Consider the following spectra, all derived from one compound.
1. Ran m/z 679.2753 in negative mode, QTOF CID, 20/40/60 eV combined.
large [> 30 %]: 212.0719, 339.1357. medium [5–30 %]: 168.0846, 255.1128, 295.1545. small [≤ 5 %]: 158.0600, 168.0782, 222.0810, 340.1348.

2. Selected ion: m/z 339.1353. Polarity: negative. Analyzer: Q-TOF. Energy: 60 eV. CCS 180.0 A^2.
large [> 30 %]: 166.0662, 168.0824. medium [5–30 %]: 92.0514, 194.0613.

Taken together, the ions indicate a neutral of 340.1413 from 679.2753 as [2M-H]-; 340.1426 from 339.1353 as [M-H]-.
1. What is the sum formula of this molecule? C19H20N2O4
2. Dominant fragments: from the [2M-H]- precursor, 339.1357 C19H19N2O4-, 255.1128 C15H15N2O2-, 212.0719 C13H10NO2-, 158.0600 C10H8NO-
3. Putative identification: 2-{4-[2-(phenylamino)benzoyl]morpholin-2-yl}acetic acid
4. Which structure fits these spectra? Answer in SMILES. O=C(O)CC1CN(C(=O)c2ccccc2Nc2ccccc2)CCO1
